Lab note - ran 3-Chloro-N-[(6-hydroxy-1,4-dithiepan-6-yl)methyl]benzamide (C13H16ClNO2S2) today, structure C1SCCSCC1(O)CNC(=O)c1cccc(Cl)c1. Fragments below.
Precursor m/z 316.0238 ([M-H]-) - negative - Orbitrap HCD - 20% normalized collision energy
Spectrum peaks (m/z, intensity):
**high, >30%** 256.020 [C11H11ClNO2S-] / 316.023 [C13H15ClNO2S2-]
**mid, 5-30%** 58.995 [C2H3S-] / 208.016 [C10H7ClNO2-] / 210.032 [C10H9ClNO2-] / 238.009 [C11H9ClNOS-] / 298.012 [C13H13ClNOS2-]
